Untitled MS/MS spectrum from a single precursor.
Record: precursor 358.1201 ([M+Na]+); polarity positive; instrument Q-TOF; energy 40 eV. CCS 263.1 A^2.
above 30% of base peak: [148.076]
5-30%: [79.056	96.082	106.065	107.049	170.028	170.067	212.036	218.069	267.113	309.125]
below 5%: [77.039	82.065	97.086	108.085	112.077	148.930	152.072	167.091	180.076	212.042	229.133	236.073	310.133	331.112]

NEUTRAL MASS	335.1304
PRECURSOR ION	C16H21N3NaO3S+
FRAGMENTS	148.076 C9H10NO+; 106.065 C7H8N+; 96.082 C6H10N+
DIAGNOSTIC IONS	77.039 = phenyl
FORMULA	C16H21N3O3S
RDBE	8
GROUPS	amide; nitrile; sulfonamide; benzene ring
SMILES	CC(=O)Nc1cc(S(=O)(=O)N(C)C(C)(C#N)C2CC2)ccc1C
